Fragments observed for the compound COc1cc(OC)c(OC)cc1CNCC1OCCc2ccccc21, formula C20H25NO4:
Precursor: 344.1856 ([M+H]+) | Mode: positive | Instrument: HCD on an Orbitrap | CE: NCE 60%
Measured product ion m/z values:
65.039	2
78.046	4	C6H6+
79.054	2	C6H7+
80.062	3	C6H8+
91.054	6	C7H7+
107.049	4	C7H7O+
108.057	7	C7H8O+
121.028	6	C7H5O2+
136.052	37	C8H8O2+
138.067	4	C8H10O2+
151.075	100	C9H11O2+
153.091	4	C9H13O2+
181.086	43	C10H13O3+
